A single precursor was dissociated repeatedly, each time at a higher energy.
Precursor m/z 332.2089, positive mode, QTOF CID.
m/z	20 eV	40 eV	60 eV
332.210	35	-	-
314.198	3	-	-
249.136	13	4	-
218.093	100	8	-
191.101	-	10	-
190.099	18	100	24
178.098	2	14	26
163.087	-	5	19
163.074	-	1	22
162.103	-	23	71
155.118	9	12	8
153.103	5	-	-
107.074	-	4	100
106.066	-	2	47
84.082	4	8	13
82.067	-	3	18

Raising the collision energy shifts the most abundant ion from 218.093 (C11H12N3O2+) to 107.074 (C7H9N+).
adduct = [M+H]+
formula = C17H25N5O2
smiles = Cc1cc(C)c2c(OCC(=O)N(C)C3CCNCC3)nn(C)c2n1
